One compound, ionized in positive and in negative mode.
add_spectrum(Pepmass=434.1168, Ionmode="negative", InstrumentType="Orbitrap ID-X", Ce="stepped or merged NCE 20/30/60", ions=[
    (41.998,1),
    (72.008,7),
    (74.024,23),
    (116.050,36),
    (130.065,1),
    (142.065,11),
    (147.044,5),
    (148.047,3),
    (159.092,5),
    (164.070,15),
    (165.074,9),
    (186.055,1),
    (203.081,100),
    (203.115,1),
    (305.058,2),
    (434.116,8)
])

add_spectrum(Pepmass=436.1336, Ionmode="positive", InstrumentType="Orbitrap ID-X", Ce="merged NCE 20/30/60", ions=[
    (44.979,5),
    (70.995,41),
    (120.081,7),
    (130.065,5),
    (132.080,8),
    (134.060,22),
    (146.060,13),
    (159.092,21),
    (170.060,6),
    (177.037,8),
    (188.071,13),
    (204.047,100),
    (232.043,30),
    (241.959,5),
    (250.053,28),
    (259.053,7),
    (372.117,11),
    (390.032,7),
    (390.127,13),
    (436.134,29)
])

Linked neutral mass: 435.1241 from 434.1168 as [M-H]-; 435.1263 from 436.1336 as [M+H]+
Assigned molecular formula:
C23H21N3O4S
Determine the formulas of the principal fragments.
from the [M-H]- precursor, 203.081 C11H11N2O2-; 159.092 C10H11N2-; 116.050 C8H6N-; 74.024 C2H4NO2-; 72.008 C2H2NO2-
SMILES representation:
COc1ccc(-c2nc(CC(=O)NC(Cc3c[nH]c4ccccc34)C(=O)O)cs2)cc1
